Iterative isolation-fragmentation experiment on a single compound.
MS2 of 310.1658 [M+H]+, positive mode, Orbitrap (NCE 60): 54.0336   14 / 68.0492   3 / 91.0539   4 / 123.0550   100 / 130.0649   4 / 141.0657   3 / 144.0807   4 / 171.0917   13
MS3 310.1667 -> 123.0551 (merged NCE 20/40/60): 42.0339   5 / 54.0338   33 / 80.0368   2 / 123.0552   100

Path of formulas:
C17H20N5O+ -(C11H13N3)-> C6H7N2O+
1. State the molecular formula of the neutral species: C17H19N5O
2. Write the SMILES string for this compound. Cc1cc(C(=O)NCCc2ccn(-c3ccccc3)n2)n(C)n1
